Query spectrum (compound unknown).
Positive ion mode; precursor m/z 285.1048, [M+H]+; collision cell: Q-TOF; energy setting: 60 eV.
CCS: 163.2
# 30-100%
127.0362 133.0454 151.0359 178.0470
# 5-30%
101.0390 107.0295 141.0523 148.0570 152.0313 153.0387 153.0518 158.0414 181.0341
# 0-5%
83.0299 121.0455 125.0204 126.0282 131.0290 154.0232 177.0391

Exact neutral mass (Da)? 284.0972. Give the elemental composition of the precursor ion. C13H15F2N2O3+. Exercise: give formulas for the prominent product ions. 178.0470 C10H6F2N+, 153.0518 C9H7F2+, 153.0387 C8H5F2N+, 152.0313 C8H4F2N+, 151.0359 C9H5F2+, 141.0523 C8H7F2+, 127.0362 C7H5F2+, 101.0390 C8H5+. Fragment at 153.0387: C8H5F2N+. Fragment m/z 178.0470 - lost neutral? C3H9NO3. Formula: C13H14F2N2O3. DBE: 7. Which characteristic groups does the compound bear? carboxylic acid, urea, benzene ring, aryl fluoride. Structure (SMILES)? O=C(O)CCNC(=O)N1CCc2c(F)cc(F)cc2C1.
